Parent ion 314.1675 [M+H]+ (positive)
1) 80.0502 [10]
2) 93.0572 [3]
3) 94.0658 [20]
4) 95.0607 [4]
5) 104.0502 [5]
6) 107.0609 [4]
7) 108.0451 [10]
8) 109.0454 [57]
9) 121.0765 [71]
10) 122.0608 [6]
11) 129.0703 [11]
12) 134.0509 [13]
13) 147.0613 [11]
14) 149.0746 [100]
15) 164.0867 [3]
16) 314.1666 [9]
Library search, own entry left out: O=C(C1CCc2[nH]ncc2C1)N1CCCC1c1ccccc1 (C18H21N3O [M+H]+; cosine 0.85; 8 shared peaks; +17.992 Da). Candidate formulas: C20H24ClN (+1.6 ppm), C18H20FN3O (+3.8 ppm), C21H19N3 (+7.4 ppm); 27 CHNOPSFCl formulas within 10 ppm. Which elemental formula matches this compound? C18H20FN3O. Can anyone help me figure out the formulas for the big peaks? 129.0703 C10H9+, 121.0765 C7H9N2+, 109.0454 C7H6F+. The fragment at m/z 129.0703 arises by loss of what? C8H12FN3O. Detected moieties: amide, benzene ring, pyrrolidine, pyrazole, aryl fluoride. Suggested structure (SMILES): Cn1cc(C2CC2C(=O)N2CCCC2c2ccc(F)cc2)cn1. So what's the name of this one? 4-{2-[2-(4-fluorophenyl)pyrrolidine-1-carbonyl]cyclopropyl}-1-methyl-1H-pyrazole. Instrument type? Bruker timsTOF Pro 2. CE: 40 eV. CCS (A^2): 172.0.
